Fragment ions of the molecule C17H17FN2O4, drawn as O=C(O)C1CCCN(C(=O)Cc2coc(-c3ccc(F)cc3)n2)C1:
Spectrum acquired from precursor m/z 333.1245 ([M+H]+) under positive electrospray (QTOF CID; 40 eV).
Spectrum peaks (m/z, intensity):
84.081:64 95.029:6 101.039:5 112.076:58 121.045:100 123.025:38 128.071:16 130.087:30 148.057:37 176.051:42 204.047:78 212.093:15
Collision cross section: 176.0
